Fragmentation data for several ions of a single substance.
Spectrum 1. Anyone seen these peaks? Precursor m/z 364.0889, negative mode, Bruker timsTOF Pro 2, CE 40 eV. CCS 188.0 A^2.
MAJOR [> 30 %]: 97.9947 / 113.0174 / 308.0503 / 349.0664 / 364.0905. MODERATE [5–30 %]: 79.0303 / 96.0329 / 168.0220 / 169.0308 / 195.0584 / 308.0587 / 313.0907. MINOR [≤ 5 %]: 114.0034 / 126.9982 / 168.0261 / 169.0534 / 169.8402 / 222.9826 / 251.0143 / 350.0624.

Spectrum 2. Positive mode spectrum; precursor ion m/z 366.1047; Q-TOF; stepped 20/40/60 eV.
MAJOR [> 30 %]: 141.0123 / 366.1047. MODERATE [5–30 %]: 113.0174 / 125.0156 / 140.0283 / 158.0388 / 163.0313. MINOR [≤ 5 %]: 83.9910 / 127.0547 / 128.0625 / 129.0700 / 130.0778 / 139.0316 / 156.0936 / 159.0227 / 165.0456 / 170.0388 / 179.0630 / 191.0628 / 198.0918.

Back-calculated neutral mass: 365.0962 from 364.0889 as [M-H]-, 365.0974 from 366.1047 as [M+H]+.
What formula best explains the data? C17H20ClN3O2S. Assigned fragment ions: from the [M-H]- precursor, 349.0664 C16H16ClN3O2S-; 313.0907 C16H15N3O2S-; 195.0584 C11H12ClO-; 113.0174 C4H5N2S-; 97.9947 C3H2N2S-. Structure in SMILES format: CNc1nc(C(=O)NCC2(c3cccc(Cl)c3)CCOCC2)cs1.
